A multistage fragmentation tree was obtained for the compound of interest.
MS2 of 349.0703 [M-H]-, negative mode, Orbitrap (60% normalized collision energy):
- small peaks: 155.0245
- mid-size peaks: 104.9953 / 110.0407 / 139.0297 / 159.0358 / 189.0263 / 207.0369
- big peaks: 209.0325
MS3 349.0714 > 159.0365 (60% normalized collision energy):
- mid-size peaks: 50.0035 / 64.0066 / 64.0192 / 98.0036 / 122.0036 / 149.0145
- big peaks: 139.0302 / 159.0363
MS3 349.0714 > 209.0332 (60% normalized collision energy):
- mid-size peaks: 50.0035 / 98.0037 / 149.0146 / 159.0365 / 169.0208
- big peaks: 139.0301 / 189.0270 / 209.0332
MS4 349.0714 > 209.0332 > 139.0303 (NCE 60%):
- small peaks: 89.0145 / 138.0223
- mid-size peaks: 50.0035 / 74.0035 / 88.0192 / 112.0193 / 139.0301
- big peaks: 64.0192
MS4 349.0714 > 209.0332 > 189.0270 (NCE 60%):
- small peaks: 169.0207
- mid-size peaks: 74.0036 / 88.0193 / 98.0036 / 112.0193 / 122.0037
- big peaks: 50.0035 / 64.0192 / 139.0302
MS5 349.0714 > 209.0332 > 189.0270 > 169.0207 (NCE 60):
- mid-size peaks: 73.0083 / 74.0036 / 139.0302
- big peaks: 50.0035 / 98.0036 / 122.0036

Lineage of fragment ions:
C16H9F4N4O- -(C7H5F3N2O)-> C9H4FN2-
C16H9F4N4O- -(C6H5FN2O)-> C10H4F3N2- -(CHF3)-> C9H3N2-
C16H9F4N4O- -(C6H5FN2O)-> C10H4F3N2- -(FH)-> C10H3F2N2- -(FH)-> C10H2FN2-
Formula: C16H10F4N4O
Smiles: c1(C(=O)Nc2ccncc2)cnn(-c2ccccc2F)c1C(F)(F)F
